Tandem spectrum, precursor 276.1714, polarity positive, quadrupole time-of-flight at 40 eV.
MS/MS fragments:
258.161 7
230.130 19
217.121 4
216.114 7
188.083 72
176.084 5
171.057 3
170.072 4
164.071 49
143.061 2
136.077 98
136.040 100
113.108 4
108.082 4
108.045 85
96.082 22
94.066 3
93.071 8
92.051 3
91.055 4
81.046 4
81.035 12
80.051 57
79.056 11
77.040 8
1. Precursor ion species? [M+H]+
2. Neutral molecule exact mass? 275.1634
3. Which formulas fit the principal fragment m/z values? 230.130 C13H16N3O+; 188.083 C10H10N3O+; 164.071 C9H10NO2+; 136.077 C8H10NO+; 136.040 C7H6NO2+; 108.045 C6H6NO+; 96.082 C6H10N+; 80.051 C5H6N+
4. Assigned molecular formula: C15H21N3O2
5. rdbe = 7
6. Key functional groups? amide; primary amine; pyridine; pyrrolidine
7. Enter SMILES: CCOc1cccc(CC(=O)N2CC3CCC3(N)C2)n1
